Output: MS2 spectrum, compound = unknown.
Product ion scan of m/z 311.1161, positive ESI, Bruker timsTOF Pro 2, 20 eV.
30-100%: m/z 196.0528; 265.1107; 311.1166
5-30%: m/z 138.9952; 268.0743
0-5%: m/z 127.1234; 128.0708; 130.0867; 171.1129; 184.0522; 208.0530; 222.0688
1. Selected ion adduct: [M+H]+
2. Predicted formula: C15H19ClN2O3
3. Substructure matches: carboxylic acid, amide, tertiary amine, benzene ring, aryl chloride
4. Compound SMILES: c1cccc(C(=O)N2CCCN(C(C)C(=O)O)CC2)c1Cl
